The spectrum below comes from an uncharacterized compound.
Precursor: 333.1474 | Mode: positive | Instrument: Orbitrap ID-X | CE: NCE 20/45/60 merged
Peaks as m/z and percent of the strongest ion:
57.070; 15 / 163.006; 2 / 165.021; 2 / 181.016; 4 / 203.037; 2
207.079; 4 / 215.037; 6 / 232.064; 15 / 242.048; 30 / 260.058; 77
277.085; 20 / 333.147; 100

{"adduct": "[M+H]+", "fragments": "277.085 C13H14ClN4O+, 260.058 C13H11ClN3O+, 242.048 C13H9ClN3+, 232.064 C12H11ClN3+, 215.037 C12H8ClN2+, 207.079 C13H9N3+, 57.070 C4H9+", "formula": "C17H21ClN4O", "smiles": "CC(C)(C)NC(=O)C1CCN(c2cnc3cc(Cl)ccc3n2)C1"}
